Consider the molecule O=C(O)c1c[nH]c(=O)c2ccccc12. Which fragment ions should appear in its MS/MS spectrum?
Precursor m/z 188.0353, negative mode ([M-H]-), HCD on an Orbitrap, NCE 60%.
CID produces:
41.9981	100 (CNO-)
101.0392	5
116.0501	17 (C8H6N-)
144.0448	65 (C9H6NO-)
